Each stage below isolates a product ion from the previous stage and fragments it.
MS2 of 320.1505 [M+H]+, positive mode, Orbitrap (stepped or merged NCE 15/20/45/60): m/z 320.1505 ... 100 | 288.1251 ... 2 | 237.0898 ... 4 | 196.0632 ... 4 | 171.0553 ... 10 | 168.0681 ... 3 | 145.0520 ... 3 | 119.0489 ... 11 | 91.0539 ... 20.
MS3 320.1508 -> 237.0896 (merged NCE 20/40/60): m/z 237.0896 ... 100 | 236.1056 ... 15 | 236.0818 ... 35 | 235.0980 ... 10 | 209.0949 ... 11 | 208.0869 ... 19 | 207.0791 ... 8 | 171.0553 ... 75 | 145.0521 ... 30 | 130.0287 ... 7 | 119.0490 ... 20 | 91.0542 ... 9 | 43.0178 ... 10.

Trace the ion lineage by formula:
C18H18N5O+ -(C4H7N2)-> C14H11N3O+
Molecular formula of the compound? C18H17N5O. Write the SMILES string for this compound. COc1ccccc1-c1c(C)nn2c(-n3ccnc3)cc(C)nc12.
